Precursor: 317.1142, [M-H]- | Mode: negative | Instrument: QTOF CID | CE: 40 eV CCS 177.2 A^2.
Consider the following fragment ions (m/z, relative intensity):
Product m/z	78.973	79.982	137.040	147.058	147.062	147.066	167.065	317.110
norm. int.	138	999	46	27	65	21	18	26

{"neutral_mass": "318.1214", "fragments": "147.062 C10H8F-, 79.982 H2NO2S-, 78.973 HNO2S-", "formula": "C14H20F2N2O2S", "smiles": "NS(=O)(=O)CCCN1CCCC(c2cc(F)ccc2F)C1", "name": "3-[3-(2,5-difluorophenyl)piperidin-1-yl]propane-1-sulfonamide"}
